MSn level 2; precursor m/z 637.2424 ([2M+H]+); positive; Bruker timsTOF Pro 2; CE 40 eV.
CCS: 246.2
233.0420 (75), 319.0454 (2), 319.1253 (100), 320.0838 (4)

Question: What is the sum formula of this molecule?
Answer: C17H16F2N2O2
